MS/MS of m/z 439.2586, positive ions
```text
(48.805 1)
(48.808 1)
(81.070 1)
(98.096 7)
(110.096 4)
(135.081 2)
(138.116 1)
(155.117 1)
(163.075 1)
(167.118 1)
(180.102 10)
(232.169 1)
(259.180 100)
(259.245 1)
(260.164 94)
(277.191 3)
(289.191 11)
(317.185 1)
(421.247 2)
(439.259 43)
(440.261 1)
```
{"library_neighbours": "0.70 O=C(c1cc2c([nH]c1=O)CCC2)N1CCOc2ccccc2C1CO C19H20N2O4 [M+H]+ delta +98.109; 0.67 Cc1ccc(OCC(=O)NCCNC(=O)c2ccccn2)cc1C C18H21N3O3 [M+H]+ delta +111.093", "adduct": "[M+H]+", "formula": "C26H34N2O4", "fragments": "289.191 C17H25N2O2+; 260.164 C16H22NO2+; 259.180 C16H23N2O+", "smiles": "Cc1ccc(C)c(OCC(=O)NC2CCCCC2NC(=O)COc2cc(C)ccc2C)c1", "instrument": "Orbitrap ID-X", "collision_energy": "NCE 20%"}
